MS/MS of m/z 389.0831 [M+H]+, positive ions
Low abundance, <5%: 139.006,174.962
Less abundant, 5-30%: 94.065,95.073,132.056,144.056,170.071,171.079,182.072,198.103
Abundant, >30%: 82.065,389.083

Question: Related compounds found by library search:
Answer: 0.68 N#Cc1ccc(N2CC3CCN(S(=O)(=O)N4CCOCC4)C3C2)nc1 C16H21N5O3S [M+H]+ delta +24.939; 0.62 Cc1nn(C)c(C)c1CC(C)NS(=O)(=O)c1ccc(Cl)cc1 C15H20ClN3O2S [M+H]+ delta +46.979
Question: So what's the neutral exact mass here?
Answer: 388.0761
Question: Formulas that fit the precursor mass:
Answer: C17H19Cl2FN2O3 (+0.4 ppm), C18H17ClN4O2S (-0.6 ppm), C12H16ClF3N4O5 (-0.8 ppm); 97 CHNOPSFCl formulas within 5 ppm
Question: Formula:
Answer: C18H17ClN4O2S
Question: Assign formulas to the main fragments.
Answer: 132.056 C7H6N3+, 95.073 C6H9N+, 82.065 C5H8N+
Question: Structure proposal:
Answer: Clc1ccccc1S(=O)(=O)N1CCC2CN(c3ccc(C#N)cn3)CC21
Question: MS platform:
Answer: Orbitrap ID-X
Question: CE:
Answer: NCE 20/45/60 merged
